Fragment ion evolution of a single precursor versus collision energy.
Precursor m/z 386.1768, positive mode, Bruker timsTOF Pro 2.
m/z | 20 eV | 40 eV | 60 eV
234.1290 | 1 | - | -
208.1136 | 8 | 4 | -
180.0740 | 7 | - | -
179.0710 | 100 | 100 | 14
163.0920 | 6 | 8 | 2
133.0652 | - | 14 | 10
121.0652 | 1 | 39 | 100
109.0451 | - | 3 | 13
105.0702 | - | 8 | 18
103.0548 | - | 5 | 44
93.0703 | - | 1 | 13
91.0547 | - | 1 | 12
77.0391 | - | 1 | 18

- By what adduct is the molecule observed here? [M+H]+
- Which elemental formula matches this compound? C22H24FNO4
- Identify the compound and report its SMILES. CC(NC(=O)C1(c2ccc(F)cc2)CCCC1)c1ccc(OCC(=O)O)cc1
